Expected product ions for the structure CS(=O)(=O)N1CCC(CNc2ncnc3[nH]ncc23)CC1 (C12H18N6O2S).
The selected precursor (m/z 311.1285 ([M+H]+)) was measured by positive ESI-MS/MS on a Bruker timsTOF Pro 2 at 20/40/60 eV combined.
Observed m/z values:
82.065	2	C5H8N+
96.082	5	C6H10N+
97.089	5	C6H11N+
98.097	14	C6H12N+
108.012	3	C2H6NO2S+
119.036	2	C5H3N4+
120.044	4
121.051	2	C5H5N4+
122.027	5	C3H8NO2S+
136.062	21	C5H6N5+
148.062	5	C6H6N5+
149.070	5
176.074	25	C7H14NO2S+
176.094	4	C8H10N5+
311.129	100	C12H19N6O2S+
Ion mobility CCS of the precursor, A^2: 167.0
